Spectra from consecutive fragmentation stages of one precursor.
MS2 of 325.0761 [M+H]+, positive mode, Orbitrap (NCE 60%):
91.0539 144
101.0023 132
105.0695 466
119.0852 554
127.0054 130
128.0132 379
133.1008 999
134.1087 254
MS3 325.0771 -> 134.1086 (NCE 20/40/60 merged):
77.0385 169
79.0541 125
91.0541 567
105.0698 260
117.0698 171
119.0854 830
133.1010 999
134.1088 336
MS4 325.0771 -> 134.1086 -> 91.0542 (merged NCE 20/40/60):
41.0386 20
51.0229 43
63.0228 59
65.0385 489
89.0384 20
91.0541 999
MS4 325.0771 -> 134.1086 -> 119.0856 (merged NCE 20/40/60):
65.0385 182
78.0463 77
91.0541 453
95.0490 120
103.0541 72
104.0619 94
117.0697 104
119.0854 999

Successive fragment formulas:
C15H18ClN2O2S+ -(C5H4ClN2O2S)-> C10H14+ -(C3H7)-> C7H7+
C15H18ClN2O2S+ -(C5H4ClN2O2S)-> C10H14+ -(CH3)-> C9H11+
- Which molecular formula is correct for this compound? C15H17ClN2O2S
- Please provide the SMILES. Cc1cc(C)c(C)c(S(=O)(=O)Nc2ccc(Cl)cn2)c1C
- Best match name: N-(5-chloro-2-pyridinyl)-2,3,5,6-tetramethylbenzenesulfonamide
